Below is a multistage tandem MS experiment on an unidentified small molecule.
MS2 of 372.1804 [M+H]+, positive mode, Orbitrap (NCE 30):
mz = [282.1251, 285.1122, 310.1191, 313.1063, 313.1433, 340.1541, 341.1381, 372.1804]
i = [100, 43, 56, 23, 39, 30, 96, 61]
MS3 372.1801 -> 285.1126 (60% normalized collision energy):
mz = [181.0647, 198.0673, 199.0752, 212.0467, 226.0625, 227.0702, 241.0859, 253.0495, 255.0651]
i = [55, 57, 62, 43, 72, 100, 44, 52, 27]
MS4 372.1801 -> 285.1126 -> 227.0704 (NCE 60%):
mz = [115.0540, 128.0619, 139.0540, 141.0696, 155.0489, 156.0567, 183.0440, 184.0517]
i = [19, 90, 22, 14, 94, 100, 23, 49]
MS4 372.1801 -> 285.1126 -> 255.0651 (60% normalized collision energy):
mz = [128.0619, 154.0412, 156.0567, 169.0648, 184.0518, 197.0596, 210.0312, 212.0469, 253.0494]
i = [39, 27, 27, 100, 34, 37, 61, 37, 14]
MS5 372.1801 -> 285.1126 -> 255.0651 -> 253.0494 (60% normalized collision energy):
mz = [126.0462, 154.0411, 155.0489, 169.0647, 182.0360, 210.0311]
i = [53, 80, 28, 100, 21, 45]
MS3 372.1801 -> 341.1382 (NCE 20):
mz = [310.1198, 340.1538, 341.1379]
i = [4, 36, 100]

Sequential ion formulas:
C21H26NO5+ -(C4H9NO)-> C17H17O4+ -(C3H6O)-> C14H11O3+
C21H26NO5+ -(C4H9NO)-> C17H17O4+ -(C2H6)-> C15H11O4+ -(H2)-> C15H9O4+
C21H26NO5+ -(CH5N)-> C20H21O5+
1. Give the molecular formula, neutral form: C21H25NO5
2. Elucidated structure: CNC1CCc2cc(OC)c(OC)c(OC)c2-c2ccc(OC)c(=O)cc21
3. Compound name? Demecolcine
4. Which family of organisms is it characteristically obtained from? Colchicaceae
